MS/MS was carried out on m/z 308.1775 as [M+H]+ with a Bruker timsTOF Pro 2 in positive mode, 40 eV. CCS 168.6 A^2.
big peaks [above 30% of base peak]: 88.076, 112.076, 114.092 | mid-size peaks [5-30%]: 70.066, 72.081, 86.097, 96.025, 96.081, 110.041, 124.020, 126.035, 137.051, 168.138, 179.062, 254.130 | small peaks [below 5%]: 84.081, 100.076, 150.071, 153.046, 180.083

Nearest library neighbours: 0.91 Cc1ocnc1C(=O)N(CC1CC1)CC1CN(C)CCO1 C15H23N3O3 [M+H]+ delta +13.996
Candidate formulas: C9H22FN9S (-0.2 ppm), C16H22FN3O2 (+2.0 ppm), C14H27FNO3P (-3.4 ppm); 16 CHNOPSFCl formulas within 10 ppm
Formula: C16H22FN3O2
What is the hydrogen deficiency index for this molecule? 7
Deduced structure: CN1CCOC(CN(CC2CC2)C(=O)c2ccc(F)cn2)C1
